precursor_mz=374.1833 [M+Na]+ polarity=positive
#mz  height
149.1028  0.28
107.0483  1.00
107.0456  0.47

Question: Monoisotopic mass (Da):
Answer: 351.1947
Question: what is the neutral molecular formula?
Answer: C21H25N3O2
Question: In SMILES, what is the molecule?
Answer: Cc1ccc(-c2noc(CN(C)Cc3cccc(OC(C)C)c3)n2)cc1
Question: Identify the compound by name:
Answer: methyl({[3-(4-methylphenyl)-1,2,4-oxadiazol-5-yl]methyl}){[3-(propan-2-yloxy)phenyl]methyl}amine
Question: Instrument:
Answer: Bruker timsTOF Pro 2
Question: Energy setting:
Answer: 60 eV
Question: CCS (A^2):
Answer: 188.8
